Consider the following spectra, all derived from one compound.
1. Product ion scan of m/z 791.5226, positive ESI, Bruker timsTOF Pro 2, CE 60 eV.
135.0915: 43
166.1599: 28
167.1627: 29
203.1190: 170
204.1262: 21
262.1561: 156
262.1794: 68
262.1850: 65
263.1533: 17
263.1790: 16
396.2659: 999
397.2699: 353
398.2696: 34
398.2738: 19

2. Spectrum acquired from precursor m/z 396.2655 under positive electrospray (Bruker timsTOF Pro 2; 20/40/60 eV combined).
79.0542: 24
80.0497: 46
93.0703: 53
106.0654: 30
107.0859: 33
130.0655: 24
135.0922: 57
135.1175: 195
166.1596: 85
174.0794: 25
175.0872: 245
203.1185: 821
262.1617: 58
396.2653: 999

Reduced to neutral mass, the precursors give 395.2577 from 791.5226 as [2M+H]+; 395.2582 from 396.2655 as [M+H]+.
formula	C24H33N3O2
fragments	from the [2M+H]+ precursor, 396.2659 C24H34N3O2+, 262.1794 C16H24NO2+, 262.1561 C14H20N3O2+, 203.1190 C12H15N2O+, 135.0915 C8H11N2+
smiles	N(C)(C(=O)C1CCC(=O)N(CC)C1c1ccncc1)C1C2CC3CC(C2)CC1C3
